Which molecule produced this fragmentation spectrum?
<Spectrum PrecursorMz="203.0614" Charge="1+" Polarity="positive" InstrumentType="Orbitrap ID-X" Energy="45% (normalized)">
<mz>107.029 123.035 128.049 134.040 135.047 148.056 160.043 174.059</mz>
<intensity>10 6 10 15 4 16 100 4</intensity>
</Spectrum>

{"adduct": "[M+H-H2O]+", "neutral_mass": "220.0648", "precursor_ion": "C11H8FN2O+", "fragments": "174.059 C10H7FN2+, 160.043 C9H5FN2+", "formula": "C11H9FN2O2", "smiles": "Cc1cc(C(=O)O)nn1-c1cccc(F)c1", "name": "1-(3-fluorophenyl)-5-methyl-1H-pyrazole-3-carboxylic acid"}
